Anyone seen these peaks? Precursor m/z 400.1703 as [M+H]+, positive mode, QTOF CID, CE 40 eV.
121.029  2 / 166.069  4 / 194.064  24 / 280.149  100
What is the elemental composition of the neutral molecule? C21H25N3O3S
Q: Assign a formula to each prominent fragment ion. 280.149 C14H22N3OS+, 194.064 C10H12NOS+, 166.069 C9H12NS+
Calculate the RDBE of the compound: 11
Report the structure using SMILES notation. C1CN(C(=O)c2ccccc2O)CCN1C(=O)c1sc(C2CCCC2)nc1C
